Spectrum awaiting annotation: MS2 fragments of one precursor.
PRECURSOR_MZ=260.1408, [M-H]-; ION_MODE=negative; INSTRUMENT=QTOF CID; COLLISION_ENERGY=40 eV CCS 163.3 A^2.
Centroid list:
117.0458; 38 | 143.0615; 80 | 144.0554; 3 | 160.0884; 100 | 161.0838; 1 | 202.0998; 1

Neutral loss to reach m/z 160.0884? C5H8O2. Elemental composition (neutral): C14H19N3O2. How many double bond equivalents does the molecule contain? 7. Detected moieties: amide, alcohol, benzene ring, imidazole. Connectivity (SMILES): CC(NC(=O)CC(C)(C)O)c1nc2ccccc2[nH]1.
